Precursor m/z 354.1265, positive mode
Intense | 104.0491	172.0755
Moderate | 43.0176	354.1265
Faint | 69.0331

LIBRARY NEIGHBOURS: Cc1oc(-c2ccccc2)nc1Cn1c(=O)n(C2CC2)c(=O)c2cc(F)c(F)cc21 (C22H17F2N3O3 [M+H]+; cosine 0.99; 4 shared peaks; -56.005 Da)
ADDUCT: [M+H]+
FORMULA: C19H19N3O2S
FRAGMENTS: 172.0755 C11H10NO+
GROUPS: thioether; benzene ring; pyrimidine
SMILES: n1c(-c2ccccc2)oc(C)c1CSc1nc(=O)c2c([nH]1)CCCC2
INSTRUMENT: Orbitrap ID-X
COLLISION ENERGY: NCE 15/20/60 merged
